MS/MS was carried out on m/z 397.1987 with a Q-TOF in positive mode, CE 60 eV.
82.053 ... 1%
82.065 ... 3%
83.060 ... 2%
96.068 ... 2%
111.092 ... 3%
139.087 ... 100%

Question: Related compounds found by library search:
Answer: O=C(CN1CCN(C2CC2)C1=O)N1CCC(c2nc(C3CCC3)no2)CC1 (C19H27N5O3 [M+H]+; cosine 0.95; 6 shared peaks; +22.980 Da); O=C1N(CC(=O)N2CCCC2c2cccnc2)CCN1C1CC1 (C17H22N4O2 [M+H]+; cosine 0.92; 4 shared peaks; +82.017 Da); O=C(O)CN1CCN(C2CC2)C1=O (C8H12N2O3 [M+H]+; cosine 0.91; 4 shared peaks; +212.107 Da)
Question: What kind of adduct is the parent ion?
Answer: [M+H]+
Question: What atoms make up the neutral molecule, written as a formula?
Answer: C20H24N6O3
Question: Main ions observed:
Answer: 139.087 C7H11N2O+
Question: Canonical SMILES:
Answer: O=C(CN1CCN(C2CC2)C1=O)N1CCC(c2nc(-c3ccccn3)no2)CC1
